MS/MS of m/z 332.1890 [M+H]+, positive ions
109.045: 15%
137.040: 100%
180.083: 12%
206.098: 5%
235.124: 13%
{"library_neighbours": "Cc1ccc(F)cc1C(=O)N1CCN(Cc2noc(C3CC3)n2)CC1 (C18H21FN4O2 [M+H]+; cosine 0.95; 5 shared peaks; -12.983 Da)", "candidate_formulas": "C17H22FN5O (+2.7 ppm), C14H26FN5OS (-7.5 ppm), C10H27FN5O4P (+9.8 ppm); 24 CHNOPSFCl formulas within 10 ppm", "formula": "C17H22FN5O", "diagnostic_ions": "109.045 = fluorobenzyl", "smiles": "CCc1nc(CN2CCN(C(=O)c3ccc(C)c(F)c3)CC2)n[nH]1", "instrument": "Bruker timsTOF Pro 2", "collision_energy": "40 eV", "ccs": "186.7"}
